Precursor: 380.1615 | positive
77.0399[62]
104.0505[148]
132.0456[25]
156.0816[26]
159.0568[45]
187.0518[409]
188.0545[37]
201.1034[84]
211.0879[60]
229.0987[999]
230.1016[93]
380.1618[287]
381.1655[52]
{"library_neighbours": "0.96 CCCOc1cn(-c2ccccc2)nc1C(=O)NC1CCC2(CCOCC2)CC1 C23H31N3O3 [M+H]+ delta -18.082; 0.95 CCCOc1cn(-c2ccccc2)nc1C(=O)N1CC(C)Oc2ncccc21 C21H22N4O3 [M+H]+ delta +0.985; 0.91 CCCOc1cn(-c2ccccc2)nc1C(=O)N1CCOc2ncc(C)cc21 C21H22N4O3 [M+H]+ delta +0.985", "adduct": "[M+H]+", "formula": "C21H21N3O4", "fragments": "229.0987 C13H13N2O2+, 211.0879 C13H11N2O+, 201.1034 C12H13N2O+, 187.0518 C10H7N2O2+, 159.0568 C9H7N2O+, 104.0505 C7H6N+, 77.0399 C6H5+", "diagnostic_ions": "77.0399 = phenyl", "rdbe": "13", "name": "N-(2,3-dihydro-1,4-benzodioxin-6-yl)-1-phenyl-4-propoxy-1H-pyrazole-3-carboxamide", "smiles": "CCCOc1cn(-c2ccccc2)nc1C(=O)Nc1ccc2c(c1)OCCO2", "instrument": "Bruker timsTOF Pro 2", "collision_energy": "stepped 20/40/60 eV", "ccs": "197.9"}
